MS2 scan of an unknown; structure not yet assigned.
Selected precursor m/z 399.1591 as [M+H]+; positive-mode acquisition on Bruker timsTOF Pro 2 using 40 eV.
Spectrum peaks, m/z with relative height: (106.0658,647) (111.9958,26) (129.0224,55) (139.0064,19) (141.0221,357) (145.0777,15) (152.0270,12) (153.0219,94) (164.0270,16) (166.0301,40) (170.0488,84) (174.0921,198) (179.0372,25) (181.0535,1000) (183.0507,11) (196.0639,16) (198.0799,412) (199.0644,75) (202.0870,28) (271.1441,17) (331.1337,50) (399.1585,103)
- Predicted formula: C21H23ClN4O2
- Structure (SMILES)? C1(C(=O)Nc2ccc(CC(=O)NC3CCN(c4ncccc4Cl)C3)cc2)CC1
